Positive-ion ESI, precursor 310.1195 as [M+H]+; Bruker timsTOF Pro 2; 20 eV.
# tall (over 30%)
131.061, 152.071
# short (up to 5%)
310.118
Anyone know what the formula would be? C17H15N3O3. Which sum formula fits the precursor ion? C17H16N3O3+. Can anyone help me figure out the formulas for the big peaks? 152.071 C8H10NO2+, 131.061 C8H7N2+. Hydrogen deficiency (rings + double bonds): 12. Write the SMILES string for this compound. N#Cc1cccc(NCC(=O)Nc2ccc3c(c2)OCCO3)c1.
